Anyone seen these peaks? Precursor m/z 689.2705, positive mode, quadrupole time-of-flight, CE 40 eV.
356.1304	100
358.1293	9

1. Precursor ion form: [2M+Na]+
2. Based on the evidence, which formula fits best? C18H23NO3S
